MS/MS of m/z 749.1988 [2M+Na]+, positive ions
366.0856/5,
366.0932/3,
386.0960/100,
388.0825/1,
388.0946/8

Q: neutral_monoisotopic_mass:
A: 363.1064
Q: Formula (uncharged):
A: C14H19F2N3O4S
Q: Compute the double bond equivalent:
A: 6
Q: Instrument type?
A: Bruker timsTOF Pro 2
Q: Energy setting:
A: stepped 20/40/60 eV
Q: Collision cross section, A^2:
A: 243.7
